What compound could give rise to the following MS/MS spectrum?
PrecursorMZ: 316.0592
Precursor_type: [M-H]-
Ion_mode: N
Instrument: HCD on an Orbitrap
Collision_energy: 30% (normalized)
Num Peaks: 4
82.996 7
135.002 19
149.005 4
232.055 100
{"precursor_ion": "C15H14N3OS2-", "fragments": "232.055 C11H10N3OS-; 149.005 C6H3N3S-; 135.002 C6H3N2S-; 82.996 C4H3S-", "formula": "C15H15N3OS2", "rdbe": "10", "groups": "alcohol; pyridine; thiophene; thiazole", "smiles": "OC(CNc1nc2cnccc2s1)(c1cccs1)C1CC1"}
